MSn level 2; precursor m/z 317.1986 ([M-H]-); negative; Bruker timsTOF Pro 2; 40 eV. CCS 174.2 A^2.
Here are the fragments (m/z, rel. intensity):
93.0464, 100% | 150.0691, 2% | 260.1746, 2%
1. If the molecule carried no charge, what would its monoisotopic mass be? 318.2056
2. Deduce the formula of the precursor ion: C17H25N4O2-
3. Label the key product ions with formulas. 93.0464 C5H5N2-
4. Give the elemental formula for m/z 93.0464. C5H5N2-
5. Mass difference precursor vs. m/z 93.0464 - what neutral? C12H20N2O2
6. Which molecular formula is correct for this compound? C17H26N4O2
7. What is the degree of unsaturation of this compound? 7
8. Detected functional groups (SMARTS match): amide; pyridine
9. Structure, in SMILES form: C1CCC(Nc2ncccc2C(=O)NC)CC1C(=O)NC(C)C
